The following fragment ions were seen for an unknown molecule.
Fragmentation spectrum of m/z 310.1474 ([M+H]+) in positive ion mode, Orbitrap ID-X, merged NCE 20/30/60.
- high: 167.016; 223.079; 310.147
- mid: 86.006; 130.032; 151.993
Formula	C16H23NO3S
Smiles	CCCCOc1ccc(C(=S)N2CCOCC2)cc1OC
